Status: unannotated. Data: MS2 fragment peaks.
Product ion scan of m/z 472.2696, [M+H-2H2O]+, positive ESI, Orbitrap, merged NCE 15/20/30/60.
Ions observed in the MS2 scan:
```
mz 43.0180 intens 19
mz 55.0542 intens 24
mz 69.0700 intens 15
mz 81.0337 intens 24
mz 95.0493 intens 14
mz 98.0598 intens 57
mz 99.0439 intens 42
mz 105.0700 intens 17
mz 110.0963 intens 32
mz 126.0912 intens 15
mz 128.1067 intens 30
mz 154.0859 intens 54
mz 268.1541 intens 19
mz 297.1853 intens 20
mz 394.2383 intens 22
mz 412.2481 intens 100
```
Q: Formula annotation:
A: C27H41NO8
Q: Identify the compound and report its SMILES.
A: CC(=O)OC(C)C=CC(=O)NC1CC(C)C(CC=C(C)C=CC2OC(C)(O)CC3(CO3)C2O)OC1C
Q: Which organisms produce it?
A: Burkholderia thailandensis
